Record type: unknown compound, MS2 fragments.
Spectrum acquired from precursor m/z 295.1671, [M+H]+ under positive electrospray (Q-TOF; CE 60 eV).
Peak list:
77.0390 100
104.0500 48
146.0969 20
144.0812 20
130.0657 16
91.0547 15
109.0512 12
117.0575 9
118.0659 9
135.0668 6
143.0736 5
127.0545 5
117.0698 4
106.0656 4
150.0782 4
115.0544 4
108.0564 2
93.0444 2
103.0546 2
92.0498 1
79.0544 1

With [M+H]+ as the ion type, we get M = 295.1671 - 1.0073 = 294.1598.
Even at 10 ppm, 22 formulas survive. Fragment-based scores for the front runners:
C16H18N6 +1.8 ppm, 100%
C13H19FN6O -2.1 ppm, 100%
C13H22N6S -9.7 ppm, 100%
Tied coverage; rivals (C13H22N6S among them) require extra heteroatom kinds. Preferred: C16H18N6, +1.8 ppm, RDBE 11.
Formulas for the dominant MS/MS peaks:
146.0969 C10H12N+, loss of C6H7N5
144.0812 C10H10N+, loss of C6H9N5
130.0657 C9H8N+, loss of C7H11N5
117.0575 C8H7N+, loss of C8H12N5
104.0500 C7H6N+, loss of C9H13N5
91.0547 C7H7+, loss of C9H12N6
77.0390 C6H5+, loss of C10H14N6; phenyl
Substructure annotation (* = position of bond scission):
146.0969 *C1CCN(c2ccccc2)C1
144.0812 *C1CCN(c2ccccc2)C1
130.0657 *CCN(C*)c1ccccc1
77.0390 *c1ccccc1
Everything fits Cc1cc(NC2CCN(c3ccccc3)C2)n2ncnc2n1, a C16H18N6 molecule.
